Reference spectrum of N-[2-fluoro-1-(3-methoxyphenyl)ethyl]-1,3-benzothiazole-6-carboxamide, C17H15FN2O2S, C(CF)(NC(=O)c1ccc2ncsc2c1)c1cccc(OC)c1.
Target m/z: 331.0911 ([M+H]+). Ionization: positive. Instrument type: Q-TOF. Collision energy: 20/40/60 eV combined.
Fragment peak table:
> 105.070  103
> 134.006  194
> 135.014  343
> 136.022  201
> 153.072  201
> 162.002  441
> 179.028  242
> 331.091  1000
